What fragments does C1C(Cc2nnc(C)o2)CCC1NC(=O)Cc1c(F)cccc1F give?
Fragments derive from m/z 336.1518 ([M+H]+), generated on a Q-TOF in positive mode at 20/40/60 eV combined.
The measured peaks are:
165.1027	100	C9H13N2O+
336.1526	65	C17H20F2N3O2+
127.0358	58	C7H5F2+
182.1293	40	C9H16N3O+
99.0556	29	C4H7N2O+
67.0546	13	C5H7+
172.0571	6	C8H8F2NO+
211.0680	6
140.1183	5	C7H14N3+
81.0700	5	C6H9+
126.0915	3	C7H12NO+
123.0919	3	C7H11N2+
CCS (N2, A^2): 175.5
